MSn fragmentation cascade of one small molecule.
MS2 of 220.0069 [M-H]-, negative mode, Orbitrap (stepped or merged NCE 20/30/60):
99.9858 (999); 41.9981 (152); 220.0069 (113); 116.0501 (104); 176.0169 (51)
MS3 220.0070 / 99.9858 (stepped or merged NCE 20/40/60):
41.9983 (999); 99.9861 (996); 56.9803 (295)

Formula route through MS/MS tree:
C10H6NO3S-, minus C7H4O2 gives C3H2NOS-
formula: C10H7NO3S
smiles: O=C(O)c1cccc(Oc2nccs2)c1
